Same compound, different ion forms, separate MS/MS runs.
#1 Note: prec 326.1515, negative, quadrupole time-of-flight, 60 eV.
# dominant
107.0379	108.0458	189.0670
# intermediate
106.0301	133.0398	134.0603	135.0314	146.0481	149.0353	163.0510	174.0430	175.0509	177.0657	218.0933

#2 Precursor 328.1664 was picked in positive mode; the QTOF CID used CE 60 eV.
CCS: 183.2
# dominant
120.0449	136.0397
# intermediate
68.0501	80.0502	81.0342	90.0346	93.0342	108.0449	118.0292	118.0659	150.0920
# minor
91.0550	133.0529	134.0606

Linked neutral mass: 327.1588 from 326.1515 as [M-H]-, 327.1591 from 328.1664 as [M+H]+
Q: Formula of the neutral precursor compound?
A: C18H21N3O3
Q: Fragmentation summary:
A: from the [M-H]- precursor, 189.0670 C10H9N2O2-; 175.0509 C9H7N2O2-; 163.0510 C8H7N2O2-; 108.0458 C6H6NO-; 107.0379 C6H5NO-
Q: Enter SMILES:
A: COc1ccccc1N1CCN(C(=O)c2c[nH]c(=O)cc2C)CC1
